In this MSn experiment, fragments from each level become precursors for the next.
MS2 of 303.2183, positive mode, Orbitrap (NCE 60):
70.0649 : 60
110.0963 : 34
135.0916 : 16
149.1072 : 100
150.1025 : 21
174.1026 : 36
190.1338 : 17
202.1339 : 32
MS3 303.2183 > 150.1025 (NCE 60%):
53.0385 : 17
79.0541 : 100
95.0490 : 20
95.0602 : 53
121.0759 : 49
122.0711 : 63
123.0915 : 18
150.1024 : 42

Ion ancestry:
C17H27N4O+ -(C9H15NO)-> C8H12N3+
What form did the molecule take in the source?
[M+H]+
Neutral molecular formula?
C17H26N4O
Assigned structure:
c1nc2c(c(NC3CCN(C4CCOCC4)C3)n1)CCCC2
